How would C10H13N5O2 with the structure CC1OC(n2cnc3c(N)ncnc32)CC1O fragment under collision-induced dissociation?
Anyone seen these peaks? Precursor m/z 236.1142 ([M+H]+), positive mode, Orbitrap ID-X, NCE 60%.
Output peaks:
high (over 30%): 136.062 [C5H6N5+]. mid (5 to 30%): 57.033 [C3H5O+] 94.040 119.035 [C5H3N4+] 137.046. low (up to 5%): 55.054 [C4H7+].
